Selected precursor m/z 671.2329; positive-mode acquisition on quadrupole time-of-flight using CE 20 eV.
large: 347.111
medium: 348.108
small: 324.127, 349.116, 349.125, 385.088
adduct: [2M+Na]+
neutral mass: 324.1222
formula: C17H16N4O3
fragments: 347.111 C17H16N4NaO3+
